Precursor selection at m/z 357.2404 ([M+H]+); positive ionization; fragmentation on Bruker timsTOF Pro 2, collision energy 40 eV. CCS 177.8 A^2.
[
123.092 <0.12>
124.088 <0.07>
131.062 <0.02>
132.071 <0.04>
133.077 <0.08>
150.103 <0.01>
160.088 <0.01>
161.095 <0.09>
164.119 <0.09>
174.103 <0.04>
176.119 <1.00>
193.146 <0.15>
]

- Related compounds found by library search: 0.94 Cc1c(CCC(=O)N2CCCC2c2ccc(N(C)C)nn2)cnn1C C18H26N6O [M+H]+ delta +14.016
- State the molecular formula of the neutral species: C19H28N6O
- Output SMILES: Cc1nn(C)c(C)c1CCC(=O)N1CCCC1c1ccc(N(C)C)nn1
